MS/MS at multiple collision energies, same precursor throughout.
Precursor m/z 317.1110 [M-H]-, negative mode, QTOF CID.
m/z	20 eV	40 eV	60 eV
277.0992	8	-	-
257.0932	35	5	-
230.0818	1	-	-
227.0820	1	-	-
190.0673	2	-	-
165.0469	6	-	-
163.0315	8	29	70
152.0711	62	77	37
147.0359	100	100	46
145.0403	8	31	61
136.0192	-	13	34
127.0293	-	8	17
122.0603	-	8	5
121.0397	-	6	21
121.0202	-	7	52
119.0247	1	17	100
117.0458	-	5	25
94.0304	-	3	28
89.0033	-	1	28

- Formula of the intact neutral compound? C14H17F3N2O3
- Candidate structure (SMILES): O=C(NCc1ccncc1OCC(F)(F)F)C1CCCOC1
